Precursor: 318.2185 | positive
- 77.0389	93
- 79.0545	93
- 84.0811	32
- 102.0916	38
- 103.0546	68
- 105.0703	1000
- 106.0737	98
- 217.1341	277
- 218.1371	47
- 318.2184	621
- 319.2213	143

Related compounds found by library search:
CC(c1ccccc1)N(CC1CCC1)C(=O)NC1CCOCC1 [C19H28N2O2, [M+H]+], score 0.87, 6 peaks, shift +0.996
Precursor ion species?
[M+H]+
Formula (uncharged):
C18H27N3O2
Which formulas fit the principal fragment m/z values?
217.1341 C13H17N2O+; 105.0703 C8H9+; 79.0545 C6H7+
If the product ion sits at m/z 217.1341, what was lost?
C5H11NO
Connectivity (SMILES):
N1(Cc2ccc(C)cc2)CCC(NC(=O)N2CCC(O)CC2)C1
So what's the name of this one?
4-hydroxy-N-{1-[(4-methylphenyl)methyl]pyrrolidin-3-yl}piperidine-1-carboxamide
MS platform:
Bruker timsTOF Pro 2
Energy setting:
20/40/60 eV combined
Collision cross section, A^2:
180.9
